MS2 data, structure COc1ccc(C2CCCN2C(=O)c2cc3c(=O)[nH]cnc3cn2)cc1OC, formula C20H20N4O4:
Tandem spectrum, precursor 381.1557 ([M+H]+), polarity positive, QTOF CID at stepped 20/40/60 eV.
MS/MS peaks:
145.0655 [0.22] [C10H9O+]
146.0355 [0.77] [C7H4N3O+]
159.0812 [0.13] [C11H11O+]
160.0890 [0.46]
174.0307 [0.42] [C8H4N3O2+]
191.1075 [1.00] [C12H15O2+]
243.0884 [0.92] [C12H11N4O2+]
381.1567 [0.17] [C20H21N4O4+]
